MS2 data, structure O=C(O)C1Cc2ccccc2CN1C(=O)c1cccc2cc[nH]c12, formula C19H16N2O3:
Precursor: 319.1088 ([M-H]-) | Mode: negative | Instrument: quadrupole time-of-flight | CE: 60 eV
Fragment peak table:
big peaks [>30%]	116.0511
mid-size peaks [5-30%]	114.0351, 115.0429, 115.0549, 141.0459
CCS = 175.7
